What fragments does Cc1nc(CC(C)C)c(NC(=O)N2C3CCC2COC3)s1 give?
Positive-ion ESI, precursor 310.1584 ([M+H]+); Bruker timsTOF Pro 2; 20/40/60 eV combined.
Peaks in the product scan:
114.0916 ; intensité 6 = C6H12NO+ | 125.0171 ; intensité 20 = C5H5N2S+ | 126.0246 ; intensité 11 = C5H6N2S+ | 154.0197 ; intensité 11 = C6H6N2OS+ | 197.0753 ; intensité 100 = C9H13N2OS+
310.1588 ; intensité 27 = C15H24N3O2S+
